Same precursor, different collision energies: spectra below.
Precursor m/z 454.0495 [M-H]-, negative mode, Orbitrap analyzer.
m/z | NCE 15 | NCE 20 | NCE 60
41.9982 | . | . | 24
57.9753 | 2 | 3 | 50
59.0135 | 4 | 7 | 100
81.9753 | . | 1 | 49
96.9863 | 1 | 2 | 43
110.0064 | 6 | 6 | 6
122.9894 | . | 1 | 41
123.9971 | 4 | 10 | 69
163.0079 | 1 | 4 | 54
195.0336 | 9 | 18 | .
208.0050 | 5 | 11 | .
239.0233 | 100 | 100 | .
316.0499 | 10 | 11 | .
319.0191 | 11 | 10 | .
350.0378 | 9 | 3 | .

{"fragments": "163.0079 C6H3N4S-; 123.9971 C4H2N3S-; 122.9894 C4HN3S-; 96.9863 C3HN2S-; 81.9753 C3NS-; 59.0135 C2H3O2-; 57.9753 CNS-; 41.9982 CNO-", "formula": "C16H17N5O7S2", "class": "Lactams / Beta lactams", "smiles": "CON=C(C(=O)NC1C(=O)N2C(C(=O)O)=C(COC(C)=O)CSC12)c1csc(N)n1", "name": "cefotaxime"}
